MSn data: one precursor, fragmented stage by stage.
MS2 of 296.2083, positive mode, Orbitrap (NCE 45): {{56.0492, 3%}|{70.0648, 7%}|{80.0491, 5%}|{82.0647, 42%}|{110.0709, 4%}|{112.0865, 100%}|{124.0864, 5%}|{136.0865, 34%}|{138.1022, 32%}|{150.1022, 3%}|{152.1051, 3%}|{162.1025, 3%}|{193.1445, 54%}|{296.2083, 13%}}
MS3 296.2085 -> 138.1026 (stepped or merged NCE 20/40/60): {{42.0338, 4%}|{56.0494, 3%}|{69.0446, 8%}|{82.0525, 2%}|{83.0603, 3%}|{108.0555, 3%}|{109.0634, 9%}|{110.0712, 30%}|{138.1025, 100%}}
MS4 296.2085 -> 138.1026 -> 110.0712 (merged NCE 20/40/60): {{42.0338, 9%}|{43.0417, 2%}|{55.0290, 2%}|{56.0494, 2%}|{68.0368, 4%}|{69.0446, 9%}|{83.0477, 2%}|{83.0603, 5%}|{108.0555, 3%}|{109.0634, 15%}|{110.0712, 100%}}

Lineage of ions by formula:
C14H26N5O2+ -(C7H14N2O2)-> C7H12N3+ -(C2H4)-> C5H8N3+
Which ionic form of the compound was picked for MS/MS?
[M+H]+
Deduce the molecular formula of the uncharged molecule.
C14H25N5O2
Identify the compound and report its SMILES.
CCn1ccnc1N1CCN(CC(=O)NCCOC)CC1
